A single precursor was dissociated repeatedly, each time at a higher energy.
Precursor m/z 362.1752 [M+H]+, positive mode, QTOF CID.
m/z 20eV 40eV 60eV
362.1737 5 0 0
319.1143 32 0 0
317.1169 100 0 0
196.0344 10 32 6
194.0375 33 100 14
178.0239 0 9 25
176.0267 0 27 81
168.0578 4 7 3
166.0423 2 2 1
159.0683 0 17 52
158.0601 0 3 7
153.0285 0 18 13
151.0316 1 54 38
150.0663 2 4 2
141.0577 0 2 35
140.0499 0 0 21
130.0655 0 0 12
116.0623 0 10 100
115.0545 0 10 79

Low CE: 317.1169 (C16H18ClN4O+) most intense. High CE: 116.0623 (C9H8+) most intense.
Best-fit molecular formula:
C18H24ClN5O
Best-matching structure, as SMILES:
CN(C)C(CNC(=O)N1CCc2c(Cl)cccc2C1)c1cnn(C)c1
Identity:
5-chloro-N-[2-(dimethylamino)-2-(1-methyl-1H-pyrazol-4-yl)ethyl]-1,2,3,4-tetrahydroisoquinoline-2-carboxamide
